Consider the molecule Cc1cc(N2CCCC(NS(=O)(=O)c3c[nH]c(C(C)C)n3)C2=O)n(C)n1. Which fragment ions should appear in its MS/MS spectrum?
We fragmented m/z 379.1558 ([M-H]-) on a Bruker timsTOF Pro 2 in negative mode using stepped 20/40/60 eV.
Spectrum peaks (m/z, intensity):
mz,intensity
173.038,999
109.077,666
Collision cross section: 197.9
